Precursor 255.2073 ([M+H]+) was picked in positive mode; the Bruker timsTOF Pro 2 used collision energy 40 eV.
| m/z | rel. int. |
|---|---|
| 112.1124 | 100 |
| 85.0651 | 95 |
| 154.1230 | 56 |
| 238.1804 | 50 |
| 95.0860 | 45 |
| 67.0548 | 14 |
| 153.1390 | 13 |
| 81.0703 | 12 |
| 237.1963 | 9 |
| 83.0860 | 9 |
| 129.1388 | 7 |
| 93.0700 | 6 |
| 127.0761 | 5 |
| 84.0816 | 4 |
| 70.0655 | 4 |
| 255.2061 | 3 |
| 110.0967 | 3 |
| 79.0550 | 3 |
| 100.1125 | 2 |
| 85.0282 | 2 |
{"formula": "C14H26N2O2", "smiles": "CC1CCCN(C(=O)CC2CCCCO2)C1CN"}
